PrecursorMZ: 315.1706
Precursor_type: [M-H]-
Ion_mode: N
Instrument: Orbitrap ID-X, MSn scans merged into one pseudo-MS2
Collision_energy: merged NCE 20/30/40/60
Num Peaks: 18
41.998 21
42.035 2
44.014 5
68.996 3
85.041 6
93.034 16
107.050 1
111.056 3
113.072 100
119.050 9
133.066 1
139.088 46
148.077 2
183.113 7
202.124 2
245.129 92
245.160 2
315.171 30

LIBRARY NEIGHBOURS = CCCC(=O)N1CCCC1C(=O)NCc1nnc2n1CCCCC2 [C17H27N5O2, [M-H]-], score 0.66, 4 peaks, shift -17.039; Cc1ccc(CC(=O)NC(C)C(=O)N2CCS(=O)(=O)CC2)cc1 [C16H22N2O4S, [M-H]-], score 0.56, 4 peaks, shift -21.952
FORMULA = C18H24N2O3
FRAGMENTS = 245.129 C14H17N2O2-; 183.113 C9H15N2O2-; 139.088 C7H11N2O-; 119.050 C8H7O-; 113.072 C5H9N2O-; 93.034 C6H5O-; 44.014 CH2NO-; 41.998 CNO-
SMILES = CCCC(=O)N1CCCC1C(=O)NC1COc2ccccc2C1
